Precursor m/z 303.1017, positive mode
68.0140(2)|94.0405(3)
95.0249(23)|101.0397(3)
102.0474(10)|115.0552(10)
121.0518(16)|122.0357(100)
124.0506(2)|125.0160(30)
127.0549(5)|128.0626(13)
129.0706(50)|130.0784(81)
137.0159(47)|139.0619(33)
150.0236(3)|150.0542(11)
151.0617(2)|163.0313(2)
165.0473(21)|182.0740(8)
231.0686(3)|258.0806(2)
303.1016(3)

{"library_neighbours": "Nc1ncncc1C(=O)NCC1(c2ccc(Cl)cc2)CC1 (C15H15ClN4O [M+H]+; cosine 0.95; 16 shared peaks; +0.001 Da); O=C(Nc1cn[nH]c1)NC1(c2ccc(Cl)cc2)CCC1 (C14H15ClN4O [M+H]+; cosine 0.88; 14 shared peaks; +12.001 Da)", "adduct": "[M+H]+", "candidate_formulas": "C11H16FN4O3P (+0.1 ppm), C15H15ClN4O (+3.3 ppm), C10H15FN6O2S (-5.6 ppm); 56 CHNOPSFCl formulas within 10 ppm", "formula": "C15H15ClN4O", "fragments": "139.0619 C5H7N4O+, 137.0159 C8H6Cl+, 130.0784 C10H10+, 129.0706 C10H9+, 122.0357 C5H4N3O+", "diagnostic_ions": "125.0160 = chlorobenzyl", "smiles": "Nc1ncncc1C(=O)NCC1(c2cccc(Cl)c2)CC1", "instrument": "Bruker timsTOF Pro 2", "collision_energy": "40 eV", "ccs": "170.2"}
